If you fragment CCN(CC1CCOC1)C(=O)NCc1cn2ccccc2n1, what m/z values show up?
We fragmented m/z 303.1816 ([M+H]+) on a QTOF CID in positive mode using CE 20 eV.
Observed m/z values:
- Abundant [30-100%]: 174.067
- Less abundant [5-30%]: 130.123 131.061 303.183
